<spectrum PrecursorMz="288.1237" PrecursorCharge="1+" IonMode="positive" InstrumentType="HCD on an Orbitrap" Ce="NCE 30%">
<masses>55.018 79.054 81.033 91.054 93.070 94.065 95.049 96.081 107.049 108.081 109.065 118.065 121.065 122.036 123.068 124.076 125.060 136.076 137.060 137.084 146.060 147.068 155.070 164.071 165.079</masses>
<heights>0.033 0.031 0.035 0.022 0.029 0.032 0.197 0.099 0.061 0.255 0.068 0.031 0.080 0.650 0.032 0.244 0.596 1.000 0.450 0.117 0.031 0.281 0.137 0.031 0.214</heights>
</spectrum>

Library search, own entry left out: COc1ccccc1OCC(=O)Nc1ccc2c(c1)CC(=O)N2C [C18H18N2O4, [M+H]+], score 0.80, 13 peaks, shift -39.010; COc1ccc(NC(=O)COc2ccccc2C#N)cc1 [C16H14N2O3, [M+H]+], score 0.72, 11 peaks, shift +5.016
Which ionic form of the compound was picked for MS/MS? [M+H-H2O]+
Which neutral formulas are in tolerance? C17H23NS2 (-0.7 ppm), C13H20FNO6 (-1.6 ppm), C16H19NO5 (+2.2 ppm), C17H15N5O (-2.2 ppm); 15 CHNOPSFCl formulas within 5 ppm
Which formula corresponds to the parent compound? C16H19NO5
double_bond_equivalents: 8
Structure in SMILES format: COc1ccccc1OCC(=O)NCC(C)(O)c1ccco1
